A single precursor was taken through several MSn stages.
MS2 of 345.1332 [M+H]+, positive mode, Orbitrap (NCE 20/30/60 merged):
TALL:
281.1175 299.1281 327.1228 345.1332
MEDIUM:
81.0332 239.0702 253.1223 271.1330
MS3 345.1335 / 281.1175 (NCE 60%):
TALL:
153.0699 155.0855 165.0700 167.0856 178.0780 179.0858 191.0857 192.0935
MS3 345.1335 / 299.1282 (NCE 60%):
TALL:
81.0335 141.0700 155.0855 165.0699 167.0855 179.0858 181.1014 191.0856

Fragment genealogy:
C19H21O6+, minus CH4O3 gives C18H17O3+
C19H21O6+, minus CH2O2 gives C18H19O4+
FORMULA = C19H20O6
SMILES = CC1C(O)C2OC(=O)C3=C2C(CCC3)C12CC(c1ccoc1)OC2=O
NAME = Teucrin A
